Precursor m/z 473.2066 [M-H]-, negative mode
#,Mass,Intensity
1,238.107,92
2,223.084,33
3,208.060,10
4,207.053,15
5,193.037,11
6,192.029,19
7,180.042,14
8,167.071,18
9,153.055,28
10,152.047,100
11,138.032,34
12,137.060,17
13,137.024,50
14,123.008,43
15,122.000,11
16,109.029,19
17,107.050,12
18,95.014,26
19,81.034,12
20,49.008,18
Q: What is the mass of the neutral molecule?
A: 474.2155
Q: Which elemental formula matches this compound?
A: C28H30N2O5
Q: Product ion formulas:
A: 238.107 C12H16NO4-; 223.084 C11H13NO4-; 152.047 C8H8O3-
Q: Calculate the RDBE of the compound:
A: 15
Q: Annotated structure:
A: O(C)c1cc(C(=O)N(CC)C(c2ccc(OC)cc2)c2c[nH]c3ccccc23)cc(OC)c1OC
Q: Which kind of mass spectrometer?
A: Orbitrap ID-X, MSn scans merged into one pseudo-MS2
Q: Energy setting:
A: NCE 20/30/40/60 merged
